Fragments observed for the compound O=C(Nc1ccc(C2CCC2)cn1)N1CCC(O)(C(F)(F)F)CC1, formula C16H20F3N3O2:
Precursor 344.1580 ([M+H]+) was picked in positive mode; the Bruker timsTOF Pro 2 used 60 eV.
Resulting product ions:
175.0875, 8 | 170.0797, 3 | 152.0693, 7 | 147.0562, 100 | 132.0627, 9 | 115.0363, 4 | 104.0502, 38 | 103.0361, 3 | 78.0354, 5 | 77.0394, 4
Collision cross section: 181.2
